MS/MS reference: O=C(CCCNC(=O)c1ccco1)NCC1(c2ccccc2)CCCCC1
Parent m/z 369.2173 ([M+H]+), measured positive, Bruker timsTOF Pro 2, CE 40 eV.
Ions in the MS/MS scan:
          mz       Height   annotation
      95.013          999      C5H3O2+
      91.054          242        C7H7+
      86.060          206      C4H8NO+
     105.070           52        C8H9+
     180.066           49    C9H10NO3+
     258.186           48    C17H24NO+
     112.040           35     C5H6NO2+
      95.085           31       C7H11+
     173.133           23      C13H17+
CCS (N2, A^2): 194.1
